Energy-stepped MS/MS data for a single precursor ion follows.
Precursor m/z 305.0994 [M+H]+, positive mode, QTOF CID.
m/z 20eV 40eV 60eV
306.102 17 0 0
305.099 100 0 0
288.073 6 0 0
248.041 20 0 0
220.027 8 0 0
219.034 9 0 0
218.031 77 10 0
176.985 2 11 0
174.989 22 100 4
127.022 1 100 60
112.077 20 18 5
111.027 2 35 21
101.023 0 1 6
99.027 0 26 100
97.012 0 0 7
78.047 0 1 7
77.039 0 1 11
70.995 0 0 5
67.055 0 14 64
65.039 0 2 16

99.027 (C5H7S+) becomes the base peak at high energy, while 305.099 (C12H21N2O3S2+) holds that role at low energy.
From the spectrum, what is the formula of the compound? C12H20N2O3S2. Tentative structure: Cc1cc(S(=O)(=O)N2CCOC(C(C)N)C2)sc1C.
